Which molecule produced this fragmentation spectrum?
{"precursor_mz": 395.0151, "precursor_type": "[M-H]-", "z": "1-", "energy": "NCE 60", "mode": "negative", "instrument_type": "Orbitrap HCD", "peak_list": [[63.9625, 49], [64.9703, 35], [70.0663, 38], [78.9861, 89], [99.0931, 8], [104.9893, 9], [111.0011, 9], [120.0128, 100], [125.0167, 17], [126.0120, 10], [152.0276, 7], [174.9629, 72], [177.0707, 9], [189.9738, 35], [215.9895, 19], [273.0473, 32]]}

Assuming [M-H]-, subtracting the adduct gives 395.0151 + 1.0073 = 396.0224 Da for the neutral.
Formula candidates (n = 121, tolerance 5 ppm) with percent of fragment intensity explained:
C12H15ClFN4O4PS -0.1 ppm, 100%
C13H15Cl2FN4O3S -0.6 ppm, 100%
C10H18ClFN2O7S2 -1.1 ppm, 95%
C11H11ClF2N6O4S +1.2 ppm, 99%
C13H17ClN2O6S2 +1.8 ppm, 100%
Tie-break: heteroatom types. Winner C13H17ClN2O6S2 (+1.8 ppm, RDBE 6); runner-up C13H15Cl2FN4O3S needs more element kinds.
Sub-formulas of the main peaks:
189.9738 C6H5ClNO2S-, loss of C7H11NO4S
174.9629 C6H4ClO2S-, loss of C7H12N2O4S
120.0128 C3H6NO2S-, loss of C10H10ClNO4S
78.9861 CH3O2S-, loss of C12H13ClN2O4S
70.0663 C4H8N-, loss of C9H8ClNO6S2
64.9703 HO2S-, loss of C13H15ClN2O4S
63.9625 O2S-, loss of C13H16ClN2O4S
Candidate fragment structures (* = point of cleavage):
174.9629 *c1cc(Cl)cc(S(*)(=O)=O)c1
78.9861 *S(C)(=O)=O
Match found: C13H17ClN2O6S2 / CS(=O)(=O)N1CCCN(S(=O)(=O)c2cc(Cl)cc(C(=O)O)c2)CC1
